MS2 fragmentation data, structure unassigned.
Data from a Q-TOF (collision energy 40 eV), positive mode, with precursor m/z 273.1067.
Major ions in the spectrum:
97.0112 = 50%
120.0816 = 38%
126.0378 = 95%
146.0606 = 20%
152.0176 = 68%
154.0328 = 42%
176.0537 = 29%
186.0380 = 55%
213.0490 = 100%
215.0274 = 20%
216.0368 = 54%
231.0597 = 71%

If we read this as [M+H-NH3]+, the neutral should be 273.1067 + 16.0193 = 289.1260 Da.
Of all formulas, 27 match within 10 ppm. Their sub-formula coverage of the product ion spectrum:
C15H19N3OS +3.8 ppm, 100%
C12H17F2N3O3 +7.5 ppm, 77%
C8H16FN9S +9.1 ppm, 71%
C15H19N3OS (+3.8 ppm, RDBE 8) gives the best fit to the product ions.
Taking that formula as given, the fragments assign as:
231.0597 C12H11N2OS+, loss of propene (C3H6)
216.0368 C11H8N2OS+, loss of C4H9
213.0490 C12H9N2S+, loss of C3H8O
154.0328 C7H8NOS+, loss of C8H9N
152.0176 C7H6NOS+, loss of C8H11N
126.0378 C6H8NS+, loss of C9H9NO
97.0112 C5H5S+, loss of C10H12N2O
Compound: N-[3-(aminomethyl)-5-methylphenyl]-5-(propan-2-yl)-1,3-thiazole-4-carboxamide. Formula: C15H19N3OS. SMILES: Cc1cc(CN)cc(NC(=O)c2ncsc2C(C)C)c1.
